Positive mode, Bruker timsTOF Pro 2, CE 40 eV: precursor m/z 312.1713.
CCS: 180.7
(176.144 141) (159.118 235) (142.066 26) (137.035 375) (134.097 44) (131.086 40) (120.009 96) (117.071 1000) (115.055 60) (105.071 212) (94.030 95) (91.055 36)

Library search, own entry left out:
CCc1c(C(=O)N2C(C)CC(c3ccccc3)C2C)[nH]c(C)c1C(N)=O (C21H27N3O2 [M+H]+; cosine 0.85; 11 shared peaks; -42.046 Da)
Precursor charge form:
[M+H]+
Best-fit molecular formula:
C18H21N3O2
Name:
5-(1-propyl-1,2,3,4-tetrahydroisoquinoline-2-carbonyl)-1H-pyrrole-3-carboxamide
Candidate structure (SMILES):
CCCC1c2ccccc2CCN1C(=O)c1cc(C(N)=O)c[nH]1
